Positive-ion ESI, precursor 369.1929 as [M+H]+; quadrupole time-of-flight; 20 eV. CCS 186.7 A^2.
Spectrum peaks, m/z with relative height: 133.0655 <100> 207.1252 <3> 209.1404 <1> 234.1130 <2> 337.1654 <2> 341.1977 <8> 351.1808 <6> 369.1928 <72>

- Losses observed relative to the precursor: H2O (water) to 351.1808, CO (carbon monoxide) to 341.1977
- Empirical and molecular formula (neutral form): C20H24N4O3
- Groups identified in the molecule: amide, methoxy, benzene ring, pyrrolidine
- Tentative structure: COC1CC(c2nc(C3CC3)n[nH]2)N(C(=O)C2OCCc3ccccc32)C1
